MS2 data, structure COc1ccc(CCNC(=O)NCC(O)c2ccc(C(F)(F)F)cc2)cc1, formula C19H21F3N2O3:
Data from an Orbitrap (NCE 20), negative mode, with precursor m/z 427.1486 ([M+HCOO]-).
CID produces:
- 44.998 (100)
- 59.024 (6) [CH3N2O-]
- 187.037 (82)
- 193.097 (4)
- 230.042 (10)
- 247.069 (12)
- 381.142 (42) [C19H20F3N2O3-]
- 427.149 (2)
